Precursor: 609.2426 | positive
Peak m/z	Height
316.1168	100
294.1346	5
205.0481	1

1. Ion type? [2M+Na]+
2. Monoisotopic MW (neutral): 293.1263
3. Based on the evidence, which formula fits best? C15H19NO5
4. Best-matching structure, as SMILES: COc1cccc(OCC(=O)N2CCCC2(C)C(=O)O)c1
5. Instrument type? Bruker timsTOF Pro 2
6. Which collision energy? 40 eV
7. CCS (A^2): 226.6
